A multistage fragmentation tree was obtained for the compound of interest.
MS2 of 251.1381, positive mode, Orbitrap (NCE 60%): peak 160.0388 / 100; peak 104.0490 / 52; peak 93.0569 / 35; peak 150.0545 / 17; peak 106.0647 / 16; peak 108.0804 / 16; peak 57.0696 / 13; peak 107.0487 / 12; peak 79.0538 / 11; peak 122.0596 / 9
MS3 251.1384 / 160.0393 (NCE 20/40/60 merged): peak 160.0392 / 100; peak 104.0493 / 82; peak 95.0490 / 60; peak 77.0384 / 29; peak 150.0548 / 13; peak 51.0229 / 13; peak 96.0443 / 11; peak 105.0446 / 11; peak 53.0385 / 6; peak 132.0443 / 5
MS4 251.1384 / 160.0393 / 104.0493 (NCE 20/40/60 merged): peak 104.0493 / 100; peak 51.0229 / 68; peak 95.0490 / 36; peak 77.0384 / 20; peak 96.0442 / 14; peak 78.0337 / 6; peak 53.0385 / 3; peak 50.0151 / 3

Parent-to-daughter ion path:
C13H19N2O3+, minus C4H13NO gives C9H6NO2+, minus C2O2 gives C7H6N+
Adduct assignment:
[M+H]+
MolecularFormula:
C13H18N2O3
Exam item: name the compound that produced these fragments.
3-[(tert-butylcarbamoyl)amino]-4-methylbenzoic acid
Best-matching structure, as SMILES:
O=C(Nc1cc(C(=O)O)ccc1C)NC(C)(C)C
